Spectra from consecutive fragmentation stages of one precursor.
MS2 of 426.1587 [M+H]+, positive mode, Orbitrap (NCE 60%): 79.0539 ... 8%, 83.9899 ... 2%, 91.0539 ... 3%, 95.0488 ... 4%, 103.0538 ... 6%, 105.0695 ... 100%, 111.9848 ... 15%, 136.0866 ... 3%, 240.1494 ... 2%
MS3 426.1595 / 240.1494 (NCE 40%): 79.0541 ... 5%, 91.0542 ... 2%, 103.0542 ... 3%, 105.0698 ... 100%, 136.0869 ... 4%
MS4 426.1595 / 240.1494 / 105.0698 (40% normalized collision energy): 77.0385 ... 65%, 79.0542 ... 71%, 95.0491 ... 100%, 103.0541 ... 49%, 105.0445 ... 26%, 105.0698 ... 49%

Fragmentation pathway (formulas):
C21H24N5O3S+, minus C6H6N2O3S gives C15H18N3+, minus C7H9N3 gives C8H9+
From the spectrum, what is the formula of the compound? C21H23N5O3S
Translate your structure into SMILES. OC(=O)C1(Cc2cn(CCc3ccccc3)nn2)CCN(C(=O)c2cncs2)CC1
